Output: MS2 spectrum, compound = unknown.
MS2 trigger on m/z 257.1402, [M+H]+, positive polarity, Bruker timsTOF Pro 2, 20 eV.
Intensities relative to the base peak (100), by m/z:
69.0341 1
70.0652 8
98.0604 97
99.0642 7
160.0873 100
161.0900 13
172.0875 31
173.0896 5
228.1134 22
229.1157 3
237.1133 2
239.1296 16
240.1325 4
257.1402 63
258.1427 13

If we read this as [M+H]+, the neutral should be 257.1402 - 1.0073 = 256.1329 Da.
14 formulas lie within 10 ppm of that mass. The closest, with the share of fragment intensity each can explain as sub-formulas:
C14H16N4O +2.0 ppm, 86%
C12H21N2O2P -4.5 ppm, 86%
C13H21ClN2O -5.1 ppm, 86%
C9H16F4N4 +7.1 ppm, 54%
C7H13FN10 +8.0 ppm, 81%
Tied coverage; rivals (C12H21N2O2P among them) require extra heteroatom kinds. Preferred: C14H16N4O, +2.0 ppm, RDBE 9.
Breaking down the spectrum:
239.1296 C14H15N4+, loss of water (H2O)
228.1134 C13H14N3O+, loss of CH3N
172.0875 C10H10N3+, loss of C4H7NO
160.0873 C9H10N3+, loss of C5H7NO
98.0604 C5H8NO+, loss of C9H9N3
Pieces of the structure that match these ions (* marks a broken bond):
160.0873 *Nc1cccc(-c2cc[nH]n2)c1
98.0604 *C(=O)C1CCNC1
It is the C14H16N4O compound drawn as O=C(Nc1cccc(-c2cc[nH]n2)c1)C1CCNC1.
